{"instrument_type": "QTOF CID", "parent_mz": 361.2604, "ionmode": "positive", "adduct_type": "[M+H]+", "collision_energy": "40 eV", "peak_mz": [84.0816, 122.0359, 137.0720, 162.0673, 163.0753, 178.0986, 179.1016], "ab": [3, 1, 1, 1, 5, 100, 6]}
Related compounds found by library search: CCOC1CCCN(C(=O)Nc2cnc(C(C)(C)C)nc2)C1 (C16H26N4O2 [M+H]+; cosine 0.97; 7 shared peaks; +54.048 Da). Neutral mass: 360.2525. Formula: C20H32N4O2. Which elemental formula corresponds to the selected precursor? C20H33N4O2+. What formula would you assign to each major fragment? 178.0986 C9H12N3O+; 163.0753 C10H11O2+. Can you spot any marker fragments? 84.0816 = tetrahydropyridinium (piperidine type). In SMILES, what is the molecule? CC(C)(C)c1ncc(NC(=O)N2CCC(OCC3CCCC3)CC2)cn1.
